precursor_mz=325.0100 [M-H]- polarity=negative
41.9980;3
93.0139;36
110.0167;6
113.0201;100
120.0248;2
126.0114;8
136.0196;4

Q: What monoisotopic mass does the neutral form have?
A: 326.0173
Q: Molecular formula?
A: C13H8F2N2O4S
Q: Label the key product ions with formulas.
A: 113.0201 C6H3F2-, 93.0139 C6H2F-
Q: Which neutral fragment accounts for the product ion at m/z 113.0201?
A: C7H4N2O4S
Q: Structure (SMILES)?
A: O=S(=O)(Nc1cc(-c2ccoc2)no1)c1ccc(F)cc1F
Q: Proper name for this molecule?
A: 2,4-DIFLUORO-N-[3-(FURAN-3-YL)-1,2-OXAZOL-5-YL]BENZENE-1-SULFONAMIDE
Q: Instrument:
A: Orbitrap ID-X
Q: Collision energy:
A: 60% (normalized)
